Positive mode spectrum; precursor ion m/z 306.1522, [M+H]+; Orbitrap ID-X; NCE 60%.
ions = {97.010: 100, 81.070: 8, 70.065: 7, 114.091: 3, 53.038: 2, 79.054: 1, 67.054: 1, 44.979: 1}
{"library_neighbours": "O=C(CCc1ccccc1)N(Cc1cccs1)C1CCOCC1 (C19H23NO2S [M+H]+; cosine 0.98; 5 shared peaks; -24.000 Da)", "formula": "C17H23NO2S", "fragments": "97.010 C5H5S+; 81.070 C6H9+; 70.065 C4H8N+", "smiles": "O=C(C1CC=CCC1)N(Cc1cccs1)C1CCOCC1"}
